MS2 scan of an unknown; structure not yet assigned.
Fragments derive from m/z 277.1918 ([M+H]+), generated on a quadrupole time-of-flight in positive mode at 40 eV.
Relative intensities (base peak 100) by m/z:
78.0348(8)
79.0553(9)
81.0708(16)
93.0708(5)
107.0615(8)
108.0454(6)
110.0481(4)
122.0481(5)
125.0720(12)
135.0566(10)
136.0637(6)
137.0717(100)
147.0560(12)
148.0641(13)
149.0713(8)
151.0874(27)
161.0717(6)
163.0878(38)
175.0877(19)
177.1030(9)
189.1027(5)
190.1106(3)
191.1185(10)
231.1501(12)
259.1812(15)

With [M+H]+ as the ion type, we get M = 277.1918 - 1.0073 = 276.1845.
8 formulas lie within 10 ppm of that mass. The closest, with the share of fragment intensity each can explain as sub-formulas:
C13H25FN2O3 -1.4 ppm, 21%
C16H24N2O2 +2.7 ppm, 100%
C11H25ClN6 +5.8 ppm, 84%
C9H21FN8O +8.3 ppm, 44%
C11H25ClN6 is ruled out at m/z 259.1812, a fragment that C16H24N2O2 explains as C16H23N2O+.
The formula C16H24N2O2 best accounts for the observed fragments, at +2.7 ppm and RDBE 6.
Proposed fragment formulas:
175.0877 C10H11N2O+, loss of C6H14O
163.0878 C9H11N2O+, loss of C7H14O
151.0874 C8H11N2O+, loss of C8H14O
137.0717 C7H9N2O+, loss of C9H16O
81.0708 C6H9+, loss of C10H16N2O2
Likely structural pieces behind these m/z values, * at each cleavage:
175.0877 *c1cccnc1N1CCC(O)C(*)C1
163.0878 *CCN(C*)c1ncccc1OC
81.0708 *C(*)C1CCCC1
Compound: rac-(3R,4R)-3-cyclopentyl-1-(3-methoxypyridin-2-yl)piperidin-4-ol. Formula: C16H24N2O2. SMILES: COc1cccnc1N1CCC(O)C(C2CCCC2)C1.
